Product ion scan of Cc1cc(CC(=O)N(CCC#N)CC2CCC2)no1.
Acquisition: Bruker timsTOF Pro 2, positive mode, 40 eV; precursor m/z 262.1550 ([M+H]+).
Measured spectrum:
Strong (above 30% of base peak) | 96.0448 [C5H6NO+]
Medium (5-30%) | 123.0557 [C6H7N2O+], 124.0399 [C6H6NO2+]
Weak (below 5%) | 69.0704 [C5H9+], 82.0290 [C4H4NO+]
Collision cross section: 161.4
